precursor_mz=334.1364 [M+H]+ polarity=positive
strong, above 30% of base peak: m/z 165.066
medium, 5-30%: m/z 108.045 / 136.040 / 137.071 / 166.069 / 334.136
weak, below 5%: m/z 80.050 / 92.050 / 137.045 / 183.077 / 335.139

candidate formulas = C17H17F2N3O2 (+0.7 ppm), C12H20FN5O3S (+6.1 ppm), C19H24ClNS (-8.0 ppm), C16H25Cl2NO2 (+8.7 ppm); 53 CHNOPSFCl formulas within 10 ppm
formula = C17H17F2N3O2
fragments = 165.066 C8H9N2O2+, 137.071 C7H9N2O+, 136.040 C7H6NO2+, 108.045 C6H6NO+
smiles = Cc1nn(C)c(=O)c(C(=O)N2CCCc3cc(F)c(F)cc32)c1C
instrument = Bruker timsTOF Pro 2
collision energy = stepped 20/40/60 eV
ccs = 168.1
